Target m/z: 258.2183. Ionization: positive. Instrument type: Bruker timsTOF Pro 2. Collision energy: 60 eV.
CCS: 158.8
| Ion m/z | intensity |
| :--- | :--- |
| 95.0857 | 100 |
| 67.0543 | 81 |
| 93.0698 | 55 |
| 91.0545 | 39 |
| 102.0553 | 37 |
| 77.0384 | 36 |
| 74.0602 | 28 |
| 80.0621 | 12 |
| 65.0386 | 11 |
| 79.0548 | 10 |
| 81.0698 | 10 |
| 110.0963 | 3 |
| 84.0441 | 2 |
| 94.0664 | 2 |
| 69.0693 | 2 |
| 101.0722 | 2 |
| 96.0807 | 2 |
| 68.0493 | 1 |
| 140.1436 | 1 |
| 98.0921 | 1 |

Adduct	[M+H]+
Formula	C13H27N3O2
Smiles	CN(C)CC1(CNC(=O)N(C)CCO)CCCC1
